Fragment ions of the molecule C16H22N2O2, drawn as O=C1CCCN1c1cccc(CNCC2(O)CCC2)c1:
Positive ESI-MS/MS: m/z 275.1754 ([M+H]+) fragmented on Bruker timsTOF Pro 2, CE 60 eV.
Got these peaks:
91.0547 100 C7H7+
118.0654 58 C8H8N+
119.0732 55 C8H9N+
130.0654 45 C9H8N+
131.0729 39 C9H9N+
117.0576 32 C8H7N+
90.0468 24 C7H6+
146.0970 24 C10H12N+
CCS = 166.2
